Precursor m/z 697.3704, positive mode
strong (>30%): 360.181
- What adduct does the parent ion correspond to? [2M+Na]+
- exact_mass_neutral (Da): 337.1903
- Assigned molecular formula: C19H23N5O
- Instrument: Bruker timsTOF Pro 2
- Which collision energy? 40 eV
- CCS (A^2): 265.6
